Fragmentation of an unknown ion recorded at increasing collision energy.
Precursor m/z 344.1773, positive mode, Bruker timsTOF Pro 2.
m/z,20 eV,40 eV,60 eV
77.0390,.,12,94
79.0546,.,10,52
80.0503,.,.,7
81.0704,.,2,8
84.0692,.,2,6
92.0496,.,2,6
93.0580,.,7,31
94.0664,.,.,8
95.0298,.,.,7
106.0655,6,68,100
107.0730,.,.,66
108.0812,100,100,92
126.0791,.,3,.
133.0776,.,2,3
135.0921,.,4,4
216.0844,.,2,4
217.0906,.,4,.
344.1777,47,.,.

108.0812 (C7H10N+) rules the low-energy spectrum, and 106.0655 (C7H8N+) rules the high-energy one.
Adduct: [M+H]+
Fragments: 108.0812 C7H10N+, 107.0730 C7H9N+, 106.0655 C7H8N+, 79.0546 C6H7+, 77.0390 C6H5+
Formula: C19H22FN3O2
Smiles: Cc1cncc(CN2CCN(C(=O)COc3ccc(F)cc3)CC2)c1
